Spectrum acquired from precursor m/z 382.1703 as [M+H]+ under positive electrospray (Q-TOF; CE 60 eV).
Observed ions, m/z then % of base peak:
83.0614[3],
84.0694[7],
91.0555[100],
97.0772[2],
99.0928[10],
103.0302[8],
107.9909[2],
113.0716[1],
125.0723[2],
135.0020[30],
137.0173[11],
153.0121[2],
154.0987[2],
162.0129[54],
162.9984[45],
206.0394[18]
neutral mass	381.1623
precursor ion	C20H24N5OS+
formula	C20H23N5OS
smiles	O=C(NCCN1CCN(Cc2ccccc2)CC1)c1nc2cccnc2s1
